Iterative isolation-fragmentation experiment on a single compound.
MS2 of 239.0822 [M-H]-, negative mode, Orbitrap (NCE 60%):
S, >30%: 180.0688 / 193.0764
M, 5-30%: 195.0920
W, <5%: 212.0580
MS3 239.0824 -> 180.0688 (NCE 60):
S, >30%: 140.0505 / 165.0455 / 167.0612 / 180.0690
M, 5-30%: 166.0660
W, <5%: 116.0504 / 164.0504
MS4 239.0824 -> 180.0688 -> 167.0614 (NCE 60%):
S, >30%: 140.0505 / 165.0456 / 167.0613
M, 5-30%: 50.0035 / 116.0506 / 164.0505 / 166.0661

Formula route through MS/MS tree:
C14H11N2O2- -(C2H3O2)-> C12H8N2- -(CH)-> C11H7N2-
Neutral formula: C14H12N2O2
Which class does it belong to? Harmala alkaloids
Structure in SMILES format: O=C(O)CCc1nccc2c1[nH]c1ccccc12
Name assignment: 3-(9H-pyrido(3,4-b)indol-1-yl)propanoic acid
